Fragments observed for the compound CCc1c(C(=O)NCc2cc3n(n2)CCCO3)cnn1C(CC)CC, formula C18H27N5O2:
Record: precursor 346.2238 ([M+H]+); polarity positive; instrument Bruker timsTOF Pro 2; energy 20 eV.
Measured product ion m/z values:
30-100%: 193.1342 [C11H17N2O+]
5-30%: 346.2242 [C18H28N5O2+]; 137.0712 [C7H9N2O+]; 123.0557 [C6H7N2O+]
0-5%: 303.2185
